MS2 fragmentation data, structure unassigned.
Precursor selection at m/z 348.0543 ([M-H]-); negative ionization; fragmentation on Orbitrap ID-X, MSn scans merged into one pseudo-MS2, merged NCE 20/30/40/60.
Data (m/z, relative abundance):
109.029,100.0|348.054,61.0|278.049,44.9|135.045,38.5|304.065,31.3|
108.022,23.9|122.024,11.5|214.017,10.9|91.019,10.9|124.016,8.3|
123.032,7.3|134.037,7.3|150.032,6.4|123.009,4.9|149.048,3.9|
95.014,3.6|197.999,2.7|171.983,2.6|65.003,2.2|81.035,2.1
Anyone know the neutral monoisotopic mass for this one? 349.0620. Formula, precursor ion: C16H14NO6S-. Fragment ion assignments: 304.065 C15H14NO4S-; 278.049 C13H12NO4S-; 135.045 C8H7O2-; 109.029 C6H5O2-; 108.022 C6H4O2-. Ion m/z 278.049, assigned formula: C13H12NO4S-. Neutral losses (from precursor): CO2 (carbon dioxide) to 304.065. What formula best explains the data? C16H15NO6S. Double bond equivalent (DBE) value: 10. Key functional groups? carboxylic acid; sulfonamide; benzene ring. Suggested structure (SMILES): O=C(O)c1ccc(CNS(=O)(=O)c2ccc3c(c2)OCCO3)cc1.
